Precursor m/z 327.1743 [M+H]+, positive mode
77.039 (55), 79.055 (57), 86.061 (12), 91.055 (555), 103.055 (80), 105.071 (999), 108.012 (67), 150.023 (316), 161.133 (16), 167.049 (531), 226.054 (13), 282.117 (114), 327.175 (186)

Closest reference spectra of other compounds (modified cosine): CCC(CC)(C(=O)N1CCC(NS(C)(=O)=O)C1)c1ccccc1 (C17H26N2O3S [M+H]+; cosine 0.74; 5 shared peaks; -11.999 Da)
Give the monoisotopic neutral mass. 326.1664
Formula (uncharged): C16H26N2O3S
Which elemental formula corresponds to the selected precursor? C16H27N2O3S+
Anything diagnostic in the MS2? 91.055 = benzyl/tropylium; 77.039 = phenyl
Identify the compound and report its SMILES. CN(C)S(=O)(=O)CC(=O)NC(Cc1ccccc1)C(C)(C)C
Instrument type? Bruker timsTOF Pro 2
CE: 20/40/60 eV combined
CCS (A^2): 172.3
